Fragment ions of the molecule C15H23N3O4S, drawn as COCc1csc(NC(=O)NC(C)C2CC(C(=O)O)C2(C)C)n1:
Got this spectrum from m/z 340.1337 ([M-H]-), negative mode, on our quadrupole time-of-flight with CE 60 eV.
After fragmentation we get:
LARGE (> 30 %): 83.9916 [C3H2NS-]; 111.0024 [C4H3N2S-]
MEDIUM (5–30 %): 77.0147; 95.0249; 95.0299; 97.9940 [C3H2N2S-]; 113.0180 [C4H5N2S-]; 170.1186 [C9H16NO2-]
SMALL (≤ 5 %): 84.9907; 112.0111 [C4H4N2S-]
